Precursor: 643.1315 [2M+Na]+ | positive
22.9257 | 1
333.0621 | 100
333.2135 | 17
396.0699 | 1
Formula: C14H15ClN2O4
Instrument: Bruker timsTOF Pro 2
Collision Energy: 20 eV
Ccs: 244.6
